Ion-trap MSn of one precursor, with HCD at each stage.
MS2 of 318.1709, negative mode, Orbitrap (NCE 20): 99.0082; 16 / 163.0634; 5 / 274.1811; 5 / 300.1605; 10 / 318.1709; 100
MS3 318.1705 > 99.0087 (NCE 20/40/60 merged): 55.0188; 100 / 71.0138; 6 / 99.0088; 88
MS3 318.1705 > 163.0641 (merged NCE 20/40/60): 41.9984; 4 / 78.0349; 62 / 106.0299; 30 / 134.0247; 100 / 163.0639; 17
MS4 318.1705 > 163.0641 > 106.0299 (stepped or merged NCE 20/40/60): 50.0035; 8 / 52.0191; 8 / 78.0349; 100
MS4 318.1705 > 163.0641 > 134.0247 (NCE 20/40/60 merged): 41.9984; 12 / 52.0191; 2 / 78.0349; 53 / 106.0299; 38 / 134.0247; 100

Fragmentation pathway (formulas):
C18H24NO4- -(C14H21NO)-> C4H3O3-
C18H24NO4- -(C9H15O2)-> C9H9NO2- -(C3H5O)-> C6H4NO-
C18H24NO4- -(C9H15O2)-> C9H9NO2- -(C2H5)-> C7H4NO2-
Ion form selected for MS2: [M-H]-
Elemental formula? C18H25NO4
In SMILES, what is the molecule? O=C(O)CCC(=O)Nc1ccc(OCCC2CCCCC2)cc1
